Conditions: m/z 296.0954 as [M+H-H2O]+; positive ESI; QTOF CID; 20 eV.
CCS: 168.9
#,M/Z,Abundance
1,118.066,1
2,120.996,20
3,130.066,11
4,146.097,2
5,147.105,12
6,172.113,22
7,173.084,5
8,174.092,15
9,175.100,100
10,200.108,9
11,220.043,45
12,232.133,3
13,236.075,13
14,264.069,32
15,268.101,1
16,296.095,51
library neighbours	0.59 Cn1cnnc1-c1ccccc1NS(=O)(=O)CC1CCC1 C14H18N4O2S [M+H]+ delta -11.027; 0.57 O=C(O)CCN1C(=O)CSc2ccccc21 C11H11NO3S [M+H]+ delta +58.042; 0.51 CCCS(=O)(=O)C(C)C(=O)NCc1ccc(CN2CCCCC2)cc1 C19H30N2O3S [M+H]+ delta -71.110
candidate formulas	C14H19NO5S (+0.9 ppm), C10H10F3N9 (-7.8 ppm), C10H12F5N5O (+7.9 ppm), C10H15N7O3S (+9.5 ppm); 46 CHNOPSFCl formulas within 10 ppm
formula	C14H19NO5S
neutral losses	CH4O (methanol) to 264.069
smiles	COCCS(=O)(=O)Nc1cc2c(cc1C(=O)O)CCCC2
